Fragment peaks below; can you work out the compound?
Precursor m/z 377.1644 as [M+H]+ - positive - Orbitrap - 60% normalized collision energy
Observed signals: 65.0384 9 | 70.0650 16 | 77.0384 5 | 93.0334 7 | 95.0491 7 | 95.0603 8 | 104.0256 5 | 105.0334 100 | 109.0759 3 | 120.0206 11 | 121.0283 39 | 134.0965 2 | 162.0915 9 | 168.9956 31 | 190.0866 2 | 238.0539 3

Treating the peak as [M+H]+ leaves a neutral of 377.1644 - 1.0073 = 376.1571 Da.
Mass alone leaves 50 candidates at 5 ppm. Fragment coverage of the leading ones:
C18H24N4O3S +0.6 ppm, 100%
C15H25FN4O4S -2.5 ppm, 100%
C16H29N2O4PS -3.8 ppm, 100%
Tied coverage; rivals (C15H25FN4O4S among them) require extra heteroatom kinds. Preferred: C18H24N4O3S, +0.6 ppm, RDBE 9.
Consistent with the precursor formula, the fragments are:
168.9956 C7H5O3S+, loss of C11H20N4
162.0915 C10H12NO+, loss of C8H13N3O2S
109.0759 C6H9N2+, loss of C12H16N2O3S
105.0334 C7H5O+, loss of C11H20N4O2S; benzoyl
104.0256 C7H4O+, loss of C11H21N4O2S
95.0603 C5H7N2+, loss of C13H18N2O3S
77.0384 C6H5+, loss of C12H20N4O3S; phenyl
70.0650 C4H8N+, loss of C14H17N3O3S; pyrrolinium (proline/pyrrolidine immonium)
Confirmed: Cn1cc(CCCNC(=O)c2cccc(S(=O)(=O)N3CCCC3)c2)cn1 (C18H24N4O3S).
